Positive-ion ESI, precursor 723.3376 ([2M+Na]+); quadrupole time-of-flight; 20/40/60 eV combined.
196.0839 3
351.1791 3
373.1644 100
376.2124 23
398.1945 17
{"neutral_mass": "350.1743", "formula": "C20H22N4O2", "rdbe": "12", "smiles": "n1(C)cc(-c2ccccc2)c(NC(=O)NCCc2cccc(OC)c2)n1"}
